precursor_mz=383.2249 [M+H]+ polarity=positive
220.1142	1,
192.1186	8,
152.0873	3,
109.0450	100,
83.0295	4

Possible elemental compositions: C22H27FN4O (+1.9 ppm), C17H34O9 (-7.0 ppm), C19H37ClFO2P (-7.2 ppm), C16H32ClFN4O3 (+7.7 ppm); 50 CHNOPSFCl formulas within 10 ppm
Suggest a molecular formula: C22H27FN4O
Give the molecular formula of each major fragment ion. 192.1186 C12H15FN+, 152.0873 C9H11FN+, 109.0450 C7H6F+
Unsaturation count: 11
What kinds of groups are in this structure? amide; secondary amine; tertiary amine; benzene ring; pyridine; piperidine; piperazine
Translate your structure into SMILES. O=C(C1CCCN(Cc2cccc(F)c2)C1)N1CCNCC1c1cccnc1
Any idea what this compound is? 1-{1-[(3-fluorophenyl)methyl]piperidine-3-carbonyl}-2-(pyridin-3-yl)piperazine
Instrument: Bruker timsTOF Pro 2
CE: 60 eV
CCS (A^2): 193.4
